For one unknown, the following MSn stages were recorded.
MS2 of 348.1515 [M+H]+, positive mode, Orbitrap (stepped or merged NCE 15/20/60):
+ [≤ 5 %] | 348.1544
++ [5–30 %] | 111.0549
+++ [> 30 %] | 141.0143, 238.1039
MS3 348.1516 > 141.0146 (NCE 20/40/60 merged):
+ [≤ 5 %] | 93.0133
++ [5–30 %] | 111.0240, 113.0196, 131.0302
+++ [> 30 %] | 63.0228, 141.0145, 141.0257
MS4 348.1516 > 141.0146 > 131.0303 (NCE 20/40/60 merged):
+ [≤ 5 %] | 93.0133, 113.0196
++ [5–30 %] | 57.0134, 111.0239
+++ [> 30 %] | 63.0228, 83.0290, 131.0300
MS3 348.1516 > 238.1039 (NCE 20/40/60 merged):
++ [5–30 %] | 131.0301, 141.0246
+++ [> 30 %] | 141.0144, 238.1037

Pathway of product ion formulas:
C18H20F2N3O2+ -(C11H17N3O)-> C7H3F2O+
C18H20F2N3O2+ -(C5H6N2O)-> C13H14F2NO+
formula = C18H19F2N3O2
smiles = Cc1ccc(OCC2CCN(C(=O)c3ccc(F)cc3F)CC2)nn1
